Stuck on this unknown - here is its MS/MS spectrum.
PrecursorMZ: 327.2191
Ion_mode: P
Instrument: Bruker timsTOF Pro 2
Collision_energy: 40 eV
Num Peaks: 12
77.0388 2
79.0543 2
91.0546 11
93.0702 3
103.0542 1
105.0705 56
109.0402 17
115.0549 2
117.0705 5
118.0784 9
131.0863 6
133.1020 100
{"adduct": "[M+H]+", "neutral_mass": "326.2107", "precursor_ion": "C19H27N4O+", "diagnostic_ions": "91.0546 = benzyl/tropylium", "formula": "C19H26N4O", "groups": "amide; tertiary amine; benzene ring; piperazine; pyrazole", "smiles": "CC(C)c1ccc(CN2CCN(C(=O)c3cnn(C)c3)CC2)cc1", "name": "1-(1-methyl-1H-pyrazole-4-carbonyl)-4-{[4-(propan-2-yl)phenyl]methyl}piperazine"}
